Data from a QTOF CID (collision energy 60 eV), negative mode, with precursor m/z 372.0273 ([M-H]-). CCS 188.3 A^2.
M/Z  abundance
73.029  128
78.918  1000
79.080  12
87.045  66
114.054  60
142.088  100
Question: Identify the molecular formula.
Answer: C15H20BrNO3S
Question: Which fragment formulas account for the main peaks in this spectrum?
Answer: 142.088 C7H12NO2-; 87.045 C4H7O2-; 78.918 Br-; 73.029 C3H5O2-
Question: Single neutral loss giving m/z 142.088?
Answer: C8H7BrOS
Question: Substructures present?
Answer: carboxylic acid; amide; thiophene; aryl bromide
Question: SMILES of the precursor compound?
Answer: CC(CN(C(=O)CCCc1ccc(Br)s1)C1CC1)C(=O)O
